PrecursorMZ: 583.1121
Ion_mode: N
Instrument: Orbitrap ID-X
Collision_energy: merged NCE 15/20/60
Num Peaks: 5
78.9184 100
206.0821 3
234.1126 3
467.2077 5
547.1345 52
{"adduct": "[M+Cl]-", "formula": "C28H29BrN4O3", "smiles": "CCOC(=O)C(Cc1ccc(Nc2nccc3ccncc23)cc1)NC1=C(Br)C(=O)C12CCCCC2", "name": "Zaurategrast ethyl ester"}
